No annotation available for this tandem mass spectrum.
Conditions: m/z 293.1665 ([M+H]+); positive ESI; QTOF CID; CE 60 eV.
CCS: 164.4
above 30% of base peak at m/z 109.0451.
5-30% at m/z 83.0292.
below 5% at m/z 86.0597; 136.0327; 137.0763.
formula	C16H21FN2O2
smiles	CCC(C(=O)N1CCCNC(=O)C1C)c1ccc(F)cc1
